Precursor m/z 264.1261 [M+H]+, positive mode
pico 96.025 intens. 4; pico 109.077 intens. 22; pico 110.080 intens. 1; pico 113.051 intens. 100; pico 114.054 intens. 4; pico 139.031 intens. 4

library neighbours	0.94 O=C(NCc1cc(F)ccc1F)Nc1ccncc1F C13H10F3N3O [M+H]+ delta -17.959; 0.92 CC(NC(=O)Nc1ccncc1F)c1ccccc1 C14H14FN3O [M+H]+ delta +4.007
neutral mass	263.1182
candidate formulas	C11H21NO4S (-1.2 ppm), C12H14FN5O (+2.2 ppm), C12H22FNS2 (+4.0 ppm), C15H13N5 (+6.6 ppm), C13H23Cl2N (-7.3 ppm); 14 CHNOPSFCl formulas within 10 ppm
formula	C12H14FN5O
precursor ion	C12H15FN5O+
fragments	139.031 C6H4FN2O+; 113.051 C5H6FN2+; 96.025 C5H3FN+
groups	urea; pyridine; pyrazole; aryl fluoride
smiles	Cc1c(CNC(=O)Nc2ccncc2F)cnn1C
name	3-[(1,5-dimethyl-1H-pyrazol-4-yl)methyl]-1-(3-fluoropyridin-4-yl)urea
instrument	Bruker timsTOF Pro 2
collision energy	40 eV
ccs	163.5
